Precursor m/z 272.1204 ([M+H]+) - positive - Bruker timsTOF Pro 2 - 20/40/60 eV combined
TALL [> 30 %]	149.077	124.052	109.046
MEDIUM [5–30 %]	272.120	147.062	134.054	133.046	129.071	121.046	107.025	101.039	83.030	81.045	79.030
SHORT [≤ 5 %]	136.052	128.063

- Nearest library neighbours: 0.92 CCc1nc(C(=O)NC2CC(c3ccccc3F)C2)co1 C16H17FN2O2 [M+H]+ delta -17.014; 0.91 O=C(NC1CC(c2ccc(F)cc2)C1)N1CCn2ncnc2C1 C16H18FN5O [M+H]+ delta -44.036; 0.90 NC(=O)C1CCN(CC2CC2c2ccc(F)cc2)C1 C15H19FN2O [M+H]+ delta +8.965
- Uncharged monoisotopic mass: 271.1121
- Formula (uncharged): C15H14FN3O
- The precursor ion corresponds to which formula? C15H15FN3O+
- Write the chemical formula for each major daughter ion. 149.077 C10H10F+, 124.052 C5H6N3O+, 109.046 C7H6F+
- Degree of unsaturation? 10
- Canonical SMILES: O=C(NCC1(c2ccc(F)cc2)CC1)c1cnccn1
- What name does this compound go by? N-{[1-(4-fluorophenyl)cyclopropyl]methyl}pyrazine-2-carboxamide
